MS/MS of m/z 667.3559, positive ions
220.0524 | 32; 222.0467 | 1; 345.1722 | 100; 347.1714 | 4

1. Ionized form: [2M+Na]+
2. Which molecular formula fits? C16H26N4OS
3. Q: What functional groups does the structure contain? urea; pyrrolidine
4. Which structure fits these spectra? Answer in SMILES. CC(C)(C)c1nnc(CNC(=O)N2CCCC2C2CCC2)s1
5. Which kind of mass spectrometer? Bruker timsTOF Pro 2
6. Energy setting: 60 eV
7. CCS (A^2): 259.6
